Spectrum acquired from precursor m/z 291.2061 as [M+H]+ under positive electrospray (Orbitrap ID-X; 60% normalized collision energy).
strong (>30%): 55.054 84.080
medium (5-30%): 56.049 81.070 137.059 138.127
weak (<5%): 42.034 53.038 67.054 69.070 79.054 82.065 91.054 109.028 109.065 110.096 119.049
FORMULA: C17H26N2O2
SMILES: CC(C)c1ccoc1C(=O)NC1CCN(CC2CC2)CC1
